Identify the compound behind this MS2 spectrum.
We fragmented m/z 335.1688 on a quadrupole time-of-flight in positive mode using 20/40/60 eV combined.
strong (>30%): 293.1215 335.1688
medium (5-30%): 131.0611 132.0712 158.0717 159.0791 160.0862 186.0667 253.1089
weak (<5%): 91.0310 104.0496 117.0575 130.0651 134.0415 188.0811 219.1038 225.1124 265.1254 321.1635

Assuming [M+H]+, what neutral mass results? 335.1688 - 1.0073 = 334.1615 Da.
Considering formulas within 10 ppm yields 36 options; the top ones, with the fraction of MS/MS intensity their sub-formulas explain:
C12H18N10O2 +0.3 ppm, 88%
C17H20F2N4O +3.0 ppm, 96%
C20H19FN4 +6.4 ppm, 84%
C10H17F3N10 +7.6 ppm, 82%
C14H26F4O2S +7.7 ppm, 77%
Scoring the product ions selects C17H20F2N4O (mass error +3.0 ppm, RDBE 9).
Annotated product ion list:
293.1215 C14H15F2N4O+, loss of propene (C3H6)
253.1089 C14H13N4O+, loss of C3H8F2
186.0667 C10H8N3O+, loss of C7H13F2N
160.0862 C9H10N3+, loss of C8H11F2NO
158.0717 C9H8N3+, loss of C8H13F2NO
Proposed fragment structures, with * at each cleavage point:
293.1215 *c1cc(C(=O)N2CC(F)C(F)C2)c2cnn(C(C)C)c2n1
160.0862 *c1cc(*)c2cnn(C(C)C)c2n1
On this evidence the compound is (3R,4S)-1-[6-cyclopropyl-1-(propan-2-yl)-1H-pyrazolo[3,4-b]pyridine-4-carbonyl]-3,4-difluoropyrrolidine (C17H20F2N4O), SMILES CC(C)n1ncc2c(C(=O)N3CC(F)C(F)C3)cc(C3CC3)nc21.
